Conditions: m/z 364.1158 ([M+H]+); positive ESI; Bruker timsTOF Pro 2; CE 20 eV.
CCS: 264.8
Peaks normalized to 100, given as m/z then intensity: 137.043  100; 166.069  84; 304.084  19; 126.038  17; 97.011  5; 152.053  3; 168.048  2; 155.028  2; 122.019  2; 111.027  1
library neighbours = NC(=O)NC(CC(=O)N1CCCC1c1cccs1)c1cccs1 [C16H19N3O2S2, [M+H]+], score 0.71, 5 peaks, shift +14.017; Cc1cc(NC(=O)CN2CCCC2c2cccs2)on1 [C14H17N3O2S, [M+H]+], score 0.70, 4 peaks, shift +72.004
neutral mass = 363.1075
formula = C17H21N3O2S2
precursor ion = C17H22N3O2S2+
smiles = CSc1ccc(CN(C)C(=O)CC(NC(N)=O)c2cccs2)cc1
